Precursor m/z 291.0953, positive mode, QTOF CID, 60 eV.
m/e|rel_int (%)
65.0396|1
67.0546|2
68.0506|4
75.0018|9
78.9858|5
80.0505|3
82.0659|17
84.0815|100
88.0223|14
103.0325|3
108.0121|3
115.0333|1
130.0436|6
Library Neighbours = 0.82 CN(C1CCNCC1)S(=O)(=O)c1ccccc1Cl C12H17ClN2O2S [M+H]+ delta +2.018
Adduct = [M+H]+
Neutral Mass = 290.0871
Formula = C10H18N4O2S2
Fragments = 130.0436 C4H8N3S+, 103.0325 C3H7N2S+, 88.0223 C3H6NS+, 84.0815 C5H10N+, 82.0659 C5H8N+, 78.9858 CH3O2S+, 68.0506 C4H6N+
Groups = sulfonamide; piperidine
Name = N-(3-ethyl-1,2,4-thiadiazol-5-yl)-1-methanesulfonylpiperidin-4-amine
Smiles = CCc1nsc(NC2CCN(S(C)(=O)=O)CC2)n1
